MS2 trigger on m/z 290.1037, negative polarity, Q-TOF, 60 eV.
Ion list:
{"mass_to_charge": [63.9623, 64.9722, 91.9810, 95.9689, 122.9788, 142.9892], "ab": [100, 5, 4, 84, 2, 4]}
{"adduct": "[M-H]-", "neutral_mass": "291.1105", "formula": "C13H19F2NO2S", "smiles": "Cc1c(C)c(C)c(S(=O)(=O)NCC(F)F)c(C)c1C", "name": "N-(2,2-difluoroethyl)-2,3,4,5,6-pentamethylbenzene-1-sulfonamide"}
